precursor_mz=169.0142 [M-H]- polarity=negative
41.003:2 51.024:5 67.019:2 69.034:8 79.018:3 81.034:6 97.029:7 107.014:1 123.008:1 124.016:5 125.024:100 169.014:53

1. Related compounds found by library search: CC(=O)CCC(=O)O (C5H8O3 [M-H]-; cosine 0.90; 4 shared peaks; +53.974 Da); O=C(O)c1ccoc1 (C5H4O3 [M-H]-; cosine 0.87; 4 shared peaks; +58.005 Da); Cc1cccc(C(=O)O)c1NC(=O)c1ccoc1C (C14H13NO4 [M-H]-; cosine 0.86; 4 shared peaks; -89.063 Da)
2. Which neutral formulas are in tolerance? C7H6O5 (-0.3 ppm), C5H8F2O2S (+1.0 ppm)
3. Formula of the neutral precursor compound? C7H6O5
4. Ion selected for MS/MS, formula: C7H5O5-
5. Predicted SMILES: O=C(O)c1cc(O)c(O)c(O)c1
6. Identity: Gallic acid
7. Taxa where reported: Vitis vinifera, Camellia sinensis, Terminalia chebula, among others
8. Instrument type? Orbitrap ID-X
9. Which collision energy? NCE 20/30/60 merged
